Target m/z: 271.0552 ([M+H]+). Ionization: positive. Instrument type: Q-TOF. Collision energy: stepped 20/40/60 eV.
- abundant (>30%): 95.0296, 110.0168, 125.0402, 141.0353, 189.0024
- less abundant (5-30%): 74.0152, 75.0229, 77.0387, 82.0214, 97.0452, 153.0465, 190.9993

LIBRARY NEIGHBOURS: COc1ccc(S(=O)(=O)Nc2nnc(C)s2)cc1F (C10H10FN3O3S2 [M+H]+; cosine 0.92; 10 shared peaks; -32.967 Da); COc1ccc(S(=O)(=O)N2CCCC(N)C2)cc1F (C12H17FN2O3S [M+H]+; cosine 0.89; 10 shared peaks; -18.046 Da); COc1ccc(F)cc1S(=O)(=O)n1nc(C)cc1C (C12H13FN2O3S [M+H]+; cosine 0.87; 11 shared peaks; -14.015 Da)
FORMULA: C11H11FN2O3S
FRAGMENTS: 189.0024 C7H6FO3S+, 125.0402 C7H6FO+, 95.0296 C6H4F+
DIAGNOSTIC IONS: 77.0387 = phenyl
SMILES: COc1cc(S(=O)(=O)n2ccc(C)n2)ccc1F
NAME: 1-(4-fluoro-3-methoxybenzenesulfonyl)-3-methyl-1H-pyrazole
